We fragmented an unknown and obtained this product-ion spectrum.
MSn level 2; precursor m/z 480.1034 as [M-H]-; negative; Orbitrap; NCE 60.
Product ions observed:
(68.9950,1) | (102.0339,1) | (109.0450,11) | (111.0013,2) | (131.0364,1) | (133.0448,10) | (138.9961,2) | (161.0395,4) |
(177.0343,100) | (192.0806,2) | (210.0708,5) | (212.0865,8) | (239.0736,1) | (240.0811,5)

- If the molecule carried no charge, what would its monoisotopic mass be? 481.1108
- Report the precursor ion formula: C24H19FN3O5S-
- Which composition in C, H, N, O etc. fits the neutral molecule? C24H20FN3O5S
- Propose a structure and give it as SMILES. c1cc(C)c(F)cc1C(O)=C1C(=O)C(=O)N(c2nc(C)c(C(=O)OCC)s2)C1c1cccnc1
